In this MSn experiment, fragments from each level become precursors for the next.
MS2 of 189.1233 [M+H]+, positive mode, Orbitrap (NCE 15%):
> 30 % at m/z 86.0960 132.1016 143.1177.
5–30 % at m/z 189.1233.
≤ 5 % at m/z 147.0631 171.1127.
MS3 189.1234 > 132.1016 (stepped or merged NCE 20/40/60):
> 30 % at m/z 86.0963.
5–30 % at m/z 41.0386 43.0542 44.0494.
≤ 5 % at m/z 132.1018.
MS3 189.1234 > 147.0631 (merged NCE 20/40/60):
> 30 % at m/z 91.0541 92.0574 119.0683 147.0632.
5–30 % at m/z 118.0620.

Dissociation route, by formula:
C8H17N2O3+ -(C2H3NO)-> C6H14NO2+
What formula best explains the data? C8H16N2O3
What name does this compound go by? Glycyl-L-leucine
Suggested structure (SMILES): CC(C)CC(NC(=O)CN)C(=O)O
